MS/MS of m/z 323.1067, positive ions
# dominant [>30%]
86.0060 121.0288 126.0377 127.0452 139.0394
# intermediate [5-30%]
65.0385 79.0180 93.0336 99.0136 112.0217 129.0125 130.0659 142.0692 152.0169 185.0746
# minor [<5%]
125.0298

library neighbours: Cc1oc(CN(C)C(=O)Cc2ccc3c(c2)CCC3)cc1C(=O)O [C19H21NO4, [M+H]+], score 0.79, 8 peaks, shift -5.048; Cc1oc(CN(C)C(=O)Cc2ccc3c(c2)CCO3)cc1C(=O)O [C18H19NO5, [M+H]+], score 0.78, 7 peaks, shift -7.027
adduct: [M+H]+
neutral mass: 322.0987
formula: C15H18N2O4S
groups: carboxylic acid; amide; furan; thiazole
smiles: Cc1oc(CNC(=O)c2scnc2C(C)(C)C)cc1C(=O)O
name: 5-{[(4-tert-butyl-1,3-thiazol-5-yl)formamido]methyl}-2-methylfuran-3-carboxylic acid
instrument: Bruker timsTOF Pro 2
collision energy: 60 eV
ccs: 181.2
